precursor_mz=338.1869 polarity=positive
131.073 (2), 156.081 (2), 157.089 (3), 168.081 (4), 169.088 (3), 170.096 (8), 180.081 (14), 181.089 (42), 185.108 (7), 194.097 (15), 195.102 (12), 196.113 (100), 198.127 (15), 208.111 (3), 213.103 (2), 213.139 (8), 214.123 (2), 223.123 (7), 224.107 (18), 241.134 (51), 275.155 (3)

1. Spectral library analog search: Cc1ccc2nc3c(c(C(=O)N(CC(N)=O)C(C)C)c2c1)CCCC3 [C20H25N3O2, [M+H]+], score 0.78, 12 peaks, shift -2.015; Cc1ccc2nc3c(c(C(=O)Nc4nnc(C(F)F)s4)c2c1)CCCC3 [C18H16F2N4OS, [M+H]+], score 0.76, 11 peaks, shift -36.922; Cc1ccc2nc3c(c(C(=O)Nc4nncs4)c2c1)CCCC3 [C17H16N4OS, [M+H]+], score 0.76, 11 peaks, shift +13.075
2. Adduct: [M+H]+
3. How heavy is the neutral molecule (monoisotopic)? 337.1790
4. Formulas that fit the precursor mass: C15H26F3N3S (-1.0 ppm), C20H23N3O2 (+1.8 ppm), C18H28NO3P (-3.1 ppm), C14H28ClN3O4 (+8.3 ppm); 29 CHNOPSFCl formulas within 10 ppm
5. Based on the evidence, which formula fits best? C20H23N3O2
6. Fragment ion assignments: 241.134 C15H17N2O+; 224.107 C15H14NO+; 196.113 C14H14N+; 194.097 C14H12N+; 181.089 C13H11N+
7. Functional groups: amide, lactam, benzene ring, pyridine
8. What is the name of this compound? 7-methyl-N-(2-oxopiperidin-3-yl)-1,2,3,4-tetrahydroacridine-9-carboxamide
9. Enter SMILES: Cc1ccc2nc3c(c(C(=O)NC4CCCNC4=O)c2c1)CCCC3
10. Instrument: Bruker timsTOF Pro 2
11. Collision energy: 60 eV
12. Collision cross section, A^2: 184.4
